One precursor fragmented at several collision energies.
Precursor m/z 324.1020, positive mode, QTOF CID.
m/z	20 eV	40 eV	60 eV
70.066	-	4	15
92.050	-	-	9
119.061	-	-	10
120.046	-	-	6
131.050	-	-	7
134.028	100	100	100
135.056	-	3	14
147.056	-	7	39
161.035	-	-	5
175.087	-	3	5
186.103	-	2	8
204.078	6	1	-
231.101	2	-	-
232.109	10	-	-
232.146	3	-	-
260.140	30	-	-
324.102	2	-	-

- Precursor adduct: [M+H]+
- Annotate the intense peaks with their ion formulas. 260.140 C14H18N3O2+, 147.056 C8H7N2O+, 135.056 C7H7N2O+, 134.028 C4H8NO2S+, 119.061 C7H7N2+, 70.066 C4H8N+
- Provide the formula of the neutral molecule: C14H17N3O4S
- Any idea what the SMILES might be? N1(Cc2nc(-c3ccccc3OCC)no2)CCCS1(=O)=O
